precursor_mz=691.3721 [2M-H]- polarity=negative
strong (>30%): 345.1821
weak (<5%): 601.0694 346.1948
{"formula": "C19H26N2O4", "fragments": "345.1821 C19H25N2O4-", "instrument": "Bruker timsTOF Pro 2", "collision_energy": "20 eV", "ccs": "265.3"}
